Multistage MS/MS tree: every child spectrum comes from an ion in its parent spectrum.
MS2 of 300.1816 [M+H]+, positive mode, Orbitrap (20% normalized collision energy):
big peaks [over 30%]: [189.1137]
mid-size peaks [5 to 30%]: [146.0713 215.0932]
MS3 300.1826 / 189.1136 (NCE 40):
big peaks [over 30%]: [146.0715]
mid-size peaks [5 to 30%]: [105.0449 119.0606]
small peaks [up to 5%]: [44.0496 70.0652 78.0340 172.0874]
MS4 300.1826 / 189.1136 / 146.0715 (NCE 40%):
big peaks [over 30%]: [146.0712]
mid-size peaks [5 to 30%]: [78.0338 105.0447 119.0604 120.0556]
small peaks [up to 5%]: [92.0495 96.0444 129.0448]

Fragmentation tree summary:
C16H22N5O+, minus C6H9NO gives C10H13N4+, minus C2H5N gives C8H8N3+
{"formula": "C16H21N5O", "smiles": "N#Cc1cccnc1N1CCN(C(=O)NCC2CCC2)CC1"}
